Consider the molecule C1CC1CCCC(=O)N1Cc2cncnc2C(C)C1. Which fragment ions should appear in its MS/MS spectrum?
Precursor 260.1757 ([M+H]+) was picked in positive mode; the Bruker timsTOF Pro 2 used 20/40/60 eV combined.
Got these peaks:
+++, >30% | 121.0768 [C7H9N2+]	150.1032 [C8H12N3+]	260.1759 [C15H22N3O+]
++, 5-30% | 77.0389 [C6H5+]	96.0812 [C6H10N+]	106.0660 [C7H8N+]	123.0924 [C7H11N2+]	133.0767 [C8H9N2+]	176.0822 [C9H10N3O+]	242.1657 [C15H20N3+]
CCS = 171.3
